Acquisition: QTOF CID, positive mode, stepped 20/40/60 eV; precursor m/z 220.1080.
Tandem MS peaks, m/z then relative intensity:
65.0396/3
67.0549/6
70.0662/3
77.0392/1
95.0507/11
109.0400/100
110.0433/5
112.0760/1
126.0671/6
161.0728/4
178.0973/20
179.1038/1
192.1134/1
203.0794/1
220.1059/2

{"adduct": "[M+H-CH3OH]+", "fragments": "178.0973 C9H12N3O+, 126.0671 C5H8N3O+, 109.0400 C5H5N2O+, 95.0507 C6H7O+, 67.0549 C5H7+", "formula": "C12H17N3O3", "rdbe": "6", "groups": "ester; amide; methoxy; pyrazole", "smiles": "COC(=O)CC(NC(=O)c1cc(C)n[nH]1)C1CC1"}
